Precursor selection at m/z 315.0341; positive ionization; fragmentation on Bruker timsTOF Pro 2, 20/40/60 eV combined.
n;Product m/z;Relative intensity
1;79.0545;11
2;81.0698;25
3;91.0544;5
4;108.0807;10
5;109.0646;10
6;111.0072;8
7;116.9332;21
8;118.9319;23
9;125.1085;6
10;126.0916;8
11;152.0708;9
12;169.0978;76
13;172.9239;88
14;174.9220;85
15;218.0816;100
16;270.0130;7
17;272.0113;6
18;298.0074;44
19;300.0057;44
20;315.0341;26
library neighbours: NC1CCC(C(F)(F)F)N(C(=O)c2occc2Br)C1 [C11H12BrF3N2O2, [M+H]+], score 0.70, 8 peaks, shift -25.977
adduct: [M+H]+
neutral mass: 314.0266
formula: C12H15BrN2O3
fragments: 298.0074 C12H13BrNO3+; 218.0816 C12H12NO3+; 172.9239 C5H2BrO2+; 169.0978 C8H13N2O2+; 116.9332 C3H2Br+; 108.0807 C7H10N+; 81.0698 C6H9+; 79.0545 C6H7+
neutral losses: H3N (ammonia) to 298.0074
smiles: CC1CCC(C(N)=O)CN1C(=O)c1ccc(Br)o1
